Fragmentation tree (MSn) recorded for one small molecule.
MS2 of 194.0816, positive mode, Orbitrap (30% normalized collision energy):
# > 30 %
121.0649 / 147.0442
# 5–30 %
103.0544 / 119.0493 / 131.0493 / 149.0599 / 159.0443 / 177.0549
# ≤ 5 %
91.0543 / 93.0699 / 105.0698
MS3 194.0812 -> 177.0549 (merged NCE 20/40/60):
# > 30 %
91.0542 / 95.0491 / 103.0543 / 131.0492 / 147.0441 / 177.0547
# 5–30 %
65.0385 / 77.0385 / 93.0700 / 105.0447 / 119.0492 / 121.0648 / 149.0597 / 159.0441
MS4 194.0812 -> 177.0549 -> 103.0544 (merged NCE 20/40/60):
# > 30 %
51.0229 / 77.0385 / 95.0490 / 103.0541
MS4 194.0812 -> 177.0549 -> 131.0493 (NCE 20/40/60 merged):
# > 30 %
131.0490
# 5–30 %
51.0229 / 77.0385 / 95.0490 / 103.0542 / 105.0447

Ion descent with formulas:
C10H12NO3+ -(H3N)-> C10H9O3+ -(C2H2O3)-> C8H7+
C10H12NO3+ -(H3N)-> C10H9O3+ -(CH2O2)-> C9H7O+
- What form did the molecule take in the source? [M+H]+
- From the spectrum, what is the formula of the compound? C10H11NO3
- Inferred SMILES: NC1(C(=O)O)CCOc2ccccc21
